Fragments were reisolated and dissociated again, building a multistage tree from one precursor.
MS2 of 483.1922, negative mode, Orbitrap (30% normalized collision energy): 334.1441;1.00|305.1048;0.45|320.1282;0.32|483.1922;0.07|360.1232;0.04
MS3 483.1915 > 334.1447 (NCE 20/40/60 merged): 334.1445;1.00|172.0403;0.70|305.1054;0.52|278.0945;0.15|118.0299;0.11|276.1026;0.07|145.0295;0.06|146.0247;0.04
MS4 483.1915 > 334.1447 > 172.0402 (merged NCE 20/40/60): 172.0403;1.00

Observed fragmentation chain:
C29H27N2O5- -(C8H7NO2)-> C21H20NO3-
{"adduct": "[M-H]-", "formula": "C29H28N2O5", "smiles": "CCOc1ccc2c(c1)c(=O)c(C(=O)c1ccc(CC)cc1)cn2CC(=O)Nc1ccccc1OC"}
